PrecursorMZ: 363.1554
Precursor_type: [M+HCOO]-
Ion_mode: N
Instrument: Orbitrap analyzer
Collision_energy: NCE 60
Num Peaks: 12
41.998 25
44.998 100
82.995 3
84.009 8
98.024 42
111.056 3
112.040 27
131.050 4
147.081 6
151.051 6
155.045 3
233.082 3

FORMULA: C17H22N2O4
SMILES: CC(O)(CCc1ccccc1)CNC(=O)CN1C(=O)CCC1=O
